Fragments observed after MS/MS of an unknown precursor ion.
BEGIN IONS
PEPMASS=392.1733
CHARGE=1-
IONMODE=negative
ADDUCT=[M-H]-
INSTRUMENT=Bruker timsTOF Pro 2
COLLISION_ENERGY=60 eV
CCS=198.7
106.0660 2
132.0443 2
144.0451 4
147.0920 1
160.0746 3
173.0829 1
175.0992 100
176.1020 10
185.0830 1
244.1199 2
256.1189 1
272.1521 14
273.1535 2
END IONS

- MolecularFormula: C21H23N5O3
- SMILES: CC(C)c1nnc2ccc(NC(=O)C3CCCN3C(=O)c3ccccc3O)cn12
